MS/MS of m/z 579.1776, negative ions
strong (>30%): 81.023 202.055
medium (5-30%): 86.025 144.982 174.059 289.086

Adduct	[2M-H]-
Formula	C11H18N2O5S
Smiles	CC(C)(C)NS(=O)(=O)c1ccc(C(=O)NCCO)o1
Name	5-(tert-butylsulfamoyl)-N-(2-hydroxyethyl)furan-2-carboxamide
Instrument	Bruker timsTOF Pro 2
Collision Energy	60 eV
Ccs	219.1
